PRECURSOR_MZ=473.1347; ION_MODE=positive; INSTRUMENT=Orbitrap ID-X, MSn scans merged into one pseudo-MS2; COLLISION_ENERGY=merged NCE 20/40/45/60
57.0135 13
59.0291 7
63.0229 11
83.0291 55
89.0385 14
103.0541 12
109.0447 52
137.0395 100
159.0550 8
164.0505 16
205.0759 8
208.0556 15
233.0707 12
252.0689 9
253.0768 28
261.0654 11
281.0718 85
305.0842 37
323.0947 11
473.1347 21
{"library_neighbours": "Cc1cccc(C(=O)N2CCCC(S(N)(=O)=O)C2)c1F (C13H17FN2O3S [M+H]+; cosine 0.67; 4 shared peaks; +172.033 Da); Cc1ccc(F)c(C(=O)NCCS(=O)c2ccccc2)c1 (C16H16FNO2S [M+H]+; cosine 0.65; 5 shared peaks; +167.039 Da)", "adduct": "[M+H]+", "formula": "C22H16F4N6O2", "diagnostic_ions": "109.0447 = fluorobenzyl", "name": "Fluzoparib", "smiles": "O=C(c1cc(Cc2n[nH]c(=O)c3ccccc23)ccc1F)N1CCn2nc(C(F)(F)F)nc2C1"}
